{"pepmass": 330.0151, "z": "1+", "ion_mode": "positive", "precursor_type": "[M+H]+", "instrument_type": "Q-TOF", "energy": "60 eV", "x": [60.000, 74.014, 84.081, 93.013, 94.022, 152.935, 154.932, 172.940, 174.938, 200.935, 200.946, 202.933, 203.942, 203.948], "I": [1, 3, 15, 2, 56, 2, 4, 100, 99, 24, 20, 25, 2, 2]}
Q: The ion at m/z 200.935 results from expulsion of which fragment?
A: C6H11NO2
Q: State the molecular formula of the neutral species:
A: C13H13BrFNO3
Q: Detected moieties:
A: carboxylic acid; amide; benzene ring; piperidine; aryl fluoride; aryl bromide
Q: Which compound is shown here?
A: 1-(4-bromo-3-fluorobenzoyl)piperidine-2-carboxylic acid
Q: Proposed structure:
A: O=C(O)C1CCCCN1C(=O)c1ccc(Br)c(F)c1
